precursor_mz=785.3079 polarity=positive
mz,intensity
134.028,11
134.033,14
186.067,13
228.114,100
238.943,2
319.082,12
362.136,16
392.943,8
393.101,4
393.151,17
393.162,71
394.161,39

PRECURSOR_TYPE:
[2M+H]+
Give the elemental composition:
C18H24N4O4S
RDBE:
9
Please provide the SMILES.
COC1CS(=O)(=O)CC1NC(=O)Nc1cnn(-c2ccccc2)c1C(C)C
Instrument:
Bruker timsTOF Pro 2
Collision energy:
60 eV
Collision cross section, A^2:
271.1
